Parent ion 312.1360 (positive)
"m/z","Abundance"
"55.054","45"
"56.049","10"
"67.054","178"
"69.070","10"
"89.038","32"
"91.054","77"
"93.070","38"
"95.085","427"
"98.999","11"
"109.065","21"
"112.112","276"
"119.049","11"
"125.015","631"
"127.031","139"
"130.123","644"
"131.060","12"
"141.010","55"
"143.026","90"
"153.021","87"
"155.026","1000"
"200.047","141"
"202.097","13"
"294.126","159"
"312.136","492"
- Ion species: [M+H]+
- Formula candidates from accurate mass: C16H22ClNO3 (-0.3 ppm), C17H17F4N (-3.2 ppm), C12H23F2N3S2 (-4.6 ppm); 17 CHNOPSFCl formulas within 5 ppm
- Top-ranked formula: C16H22ClNO3
- How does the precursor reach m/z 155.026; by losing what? C8H15NO2
- What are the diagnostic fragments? 125.015 = chlorobenzyl; 91.054 = benzyl/tropylium
- Identify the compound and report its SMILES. c1c(Cl)ccc(OC)c1CC(=O)NC1CCCCC1CO
- Which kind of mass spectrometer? Orbitrap ID-X
- Which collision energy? NCE 20/30/60 merged
